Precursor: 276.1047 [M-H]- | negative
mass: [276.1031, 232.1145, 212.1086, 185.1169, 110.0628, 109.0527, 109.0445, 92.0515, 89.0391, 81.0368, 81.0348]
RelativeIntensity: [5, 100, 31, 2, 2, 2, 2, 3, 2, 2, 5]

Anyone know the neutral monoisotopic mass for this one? 277.1114
Top-ranked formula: C15H16FNO3
Elemental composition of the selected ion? C15H15FNO3-
What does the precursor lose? CO2 (carbon dioxide) to 232.1145
Structure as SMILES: c1(C)ccc(F)c(CN(C)Cc2ccc(C(=O)O)o2)c1
Which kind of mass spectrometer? Bruker timsTOF Pro 2
Which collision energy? 20 eV
Collision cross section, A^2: 165.9
